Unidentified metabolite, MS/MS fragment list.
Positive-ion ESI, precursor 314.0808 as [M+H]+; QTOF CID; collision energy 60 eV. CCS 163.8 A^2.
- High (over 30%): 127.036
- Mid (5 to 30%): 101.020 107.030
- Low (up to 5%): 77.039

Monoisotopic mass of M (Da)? 313.0726. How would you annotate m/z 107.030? C7H4F+. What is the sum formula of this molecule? C15H11F4NO2. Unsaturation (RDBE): 9. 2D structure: O=C(NCc1ccc(F)cc1F)c1ccccc1OC(F)F.
